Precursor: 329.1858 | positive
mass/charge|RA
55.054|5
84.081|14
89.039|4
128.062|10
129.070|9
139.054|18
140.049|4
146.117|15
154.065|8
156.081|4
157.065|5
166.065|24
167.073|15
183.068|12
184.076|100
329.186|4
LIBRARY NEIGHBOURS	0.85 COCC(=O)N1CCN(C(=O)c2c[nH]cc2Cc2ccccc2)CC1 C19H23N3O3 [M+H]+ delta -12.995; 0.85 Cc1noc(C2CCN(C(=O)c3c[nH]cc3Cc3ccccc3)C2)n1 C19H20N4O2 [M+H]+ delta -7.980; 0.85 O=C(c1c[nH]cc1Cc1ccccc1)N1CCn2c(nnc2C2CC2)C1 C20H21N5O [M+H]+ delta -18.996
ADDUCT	[M+H]+
CANDIDATE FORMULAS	C19H24N2O3 (-0.5 ppm), C12H24N8OS (-2.6 ppm), C13H30Cl2N4O (-3.5 ppm); 18 CHNOPSFCl formulas within 5 ppm
FORMULA	C19H24N2O3
FRAGMENTS	184.076 C12H10NO+, 166.065 C12H8N+, 139.054 C11H7+
SMILES	O=C(c1c[nH]cc1Cc1ccccc1)N1CCC(OCCO)CC1
INSTRUMENT	Orbitrap ID-X, MSn scans merged into one pseudo-MS2
COLLISION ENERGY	NCE 20/30/40/60 merged
